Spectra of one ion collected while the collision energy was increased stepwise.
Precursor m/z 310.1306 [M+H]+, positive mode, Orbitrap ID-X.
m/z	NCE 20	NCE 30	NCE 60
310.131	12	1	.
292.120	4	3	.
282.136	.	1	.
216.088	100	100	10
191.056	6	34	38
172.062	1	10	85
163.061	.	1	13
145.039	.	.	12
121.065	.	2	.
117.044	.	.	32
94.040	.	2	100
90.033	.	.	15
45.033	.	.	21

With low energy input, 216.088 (C10H10N5O+) is the prominent product ion; with high energy input, 94.040 (C4H4N3+) is.
Fragments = 216.088 C10H10N5O+, 172.062 C8H6N5+, 94.040 C4H4N3+, 45.033 C2H5O+
Formula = C16H15N5O2
Smiles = O=C(NCCOc1ccccc1)c1ccc(-n2cccn2)nn1
